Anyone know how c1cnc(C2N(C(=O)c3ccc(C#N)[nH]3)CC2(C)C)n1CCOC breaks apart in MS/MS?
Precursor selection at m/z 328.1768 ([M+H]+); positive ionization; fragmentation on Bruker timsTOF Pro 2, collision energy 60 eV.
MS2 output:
LARGE (over 30%): 123.0923 [C7H11N2+]
MEDIUM (5 to 30%): 81.0457 [C4H5N2+], 91.0294 [C5H3N2+], 107.0609 [C6H7N2+], 108.0688 [C6H8N2+], 119.0246 [C6H3N2O+], 121.0767 [C7H9N2+], 181.1348 [C10H17N2O+]
